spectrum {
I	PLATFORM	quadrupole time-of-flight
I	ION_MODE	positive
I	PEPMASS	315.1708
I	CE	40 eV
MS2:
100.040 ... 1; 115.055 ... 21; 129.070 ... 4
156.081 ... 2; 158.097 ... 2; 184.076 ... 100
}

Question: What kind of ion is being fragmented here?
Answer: [M+H]+
Question: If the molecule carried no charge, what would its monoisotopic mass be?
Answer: 314.1630
Question: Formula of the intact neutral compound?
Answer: C18H22N2O3
Question: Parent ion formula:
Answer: C18H23N2O3+
Question: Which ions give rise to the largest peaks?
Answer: 184.076 C12H10NO+
Question: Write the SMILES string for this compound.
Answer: C(=O)(c1ccc(-c2ccccc2)n1C)N1CC(OC)CC1CO
